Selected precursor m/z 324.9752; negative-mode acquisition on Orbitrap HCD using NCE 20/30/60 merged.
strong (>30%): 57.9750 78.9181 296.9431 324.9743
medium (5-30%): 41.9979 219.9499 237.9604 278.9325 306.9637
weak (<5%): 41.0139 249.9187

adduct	[M-H]-
formula	C11H11BrN4OS
fragments	306.9637 C11H8BrN4S-, 296.9431 C9H6BrN4OS-, 278.9325 C9H4BrN4S-, 219.9499 C8H3BrN3-, 78.9181 Br-, 41.9979 CNO-
class	Aryl thioethers
smiles	CCSc1nc(=O)c(-c2cc(Br)ccc2N)n[nH]1
